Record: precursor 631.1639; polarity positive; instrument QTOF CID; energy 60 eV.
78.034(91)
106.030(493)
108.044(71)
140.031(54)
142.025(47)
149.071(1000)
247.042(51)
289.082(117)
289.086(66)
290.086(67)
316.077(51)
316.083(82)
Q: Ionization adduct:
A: [2M+H]+
Q: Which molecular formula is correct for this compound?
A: C16H14ClN3O2
Q: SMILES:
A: O=C1NCCN(C(=O)c2cccnc2)C1c1ccccc1Cl
